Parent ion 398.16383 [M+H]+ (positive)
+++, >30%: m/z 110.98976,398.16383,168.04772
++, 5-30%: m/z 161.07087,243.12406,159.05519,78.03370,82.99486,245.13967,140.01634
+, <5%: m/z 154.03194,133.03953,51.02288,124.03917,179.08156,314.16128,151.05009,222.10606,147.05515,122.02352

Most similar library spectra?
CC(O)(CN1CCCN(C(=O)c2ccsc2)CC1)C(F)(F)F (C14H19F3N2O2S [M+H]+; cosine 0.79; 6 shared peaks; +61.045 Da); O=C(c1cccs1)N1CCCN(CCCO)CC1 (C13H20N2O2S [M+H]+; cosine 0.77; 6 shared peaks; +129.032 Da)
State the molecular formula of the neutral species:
C20H23N5O2S
MS2 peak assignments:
245.13967 C13H17N4O+, 243.12406 C13H15N4O+, 168.04772 C8H10NOS+, 159.05519 C9H7N2O+, 140.01634 C6H6NOS+, 110.98976 C5H3OS+, 82.99486 C4H3S+, 78.03370 C5H4N+
Groups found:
amide; pyridine; thiophene
Propose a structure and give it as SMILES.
CCCc1noc(-c2cccnc2N2CCCN(C(=O)c3cccs3)CC2)n1
Name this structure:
1-[3-(3-PROPYL-1,2,4-OXADIAZOL-5-YL)PYRIDIN-2-YL]-4-(THIOPHENE-2-CARBONYL)-1,4-DIAZEPANE
Which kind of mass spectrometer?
Orbitrap ID-X, MSn scans merged into one pseudo-MS2
Which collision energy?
merged NCE 20/30/40/60
